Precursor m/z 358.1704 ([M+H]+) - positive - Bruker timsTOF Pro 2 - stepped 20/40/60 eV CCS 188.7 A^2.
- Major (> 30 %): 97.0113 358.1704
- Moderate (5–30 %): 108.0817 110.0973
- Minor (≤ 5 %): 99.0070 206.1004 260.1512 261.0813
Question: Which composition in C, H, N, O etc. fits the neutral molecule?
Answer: C18H23N5OS
Question: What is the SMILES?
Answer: C=CCn1cc(C(=O)N(Cc2ccsc2)C2CC23CCNCC3)nn1
